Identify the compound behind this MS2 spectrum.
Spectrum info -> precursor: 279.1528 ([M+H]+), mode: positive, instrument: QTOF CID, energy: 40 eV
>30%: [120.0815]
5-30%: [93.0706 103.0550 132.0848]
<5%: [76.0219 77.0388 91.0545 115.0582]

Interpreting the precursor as [M+H]+ gives M = 279.1528 - 1.0073, i.e. 278.1455 Da.
10 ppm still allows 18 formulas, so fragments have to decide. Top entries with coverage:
C15H22N2OS +0.9 ppm, 100%
C12H23FN2O2S -3.2 ppm, 96%
C8H19FN8S +6.4 ppm, 85%
C15H19FN2O2 +8.9 ppm, 85%
Assigned: C15H22N2OS; ppm error +0.9; rings + double bonds 6.
The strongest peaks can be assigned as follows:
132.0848 C6H14NS+, loss of C9H9NO
120.0815 C8H10N+, loss of C7H13NOS; phenylalanine immonium
103.0550 C8H7+, loss of C7H16N2OS
93.0706 C7H9+, loss of C8H14N2OS
77.0388 C6H5+, loss of C9H18N2OS; phenyl
76.0219 C2H6NS+, loss of C13H17NO
Proposed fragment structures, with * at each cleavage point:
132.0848 *N1CCSC(CC)C1
120.0815 *C(N)Cc1ccccc1
103.0550 *C(*)Cc1ccccc1
93.0706 *Cc1ccccc1
With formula C15H22N2OS, the structure that explains the spectrum is CCC1CN(C(=O)C(N)Cc2ccccc2)CCS1.
Mirror-image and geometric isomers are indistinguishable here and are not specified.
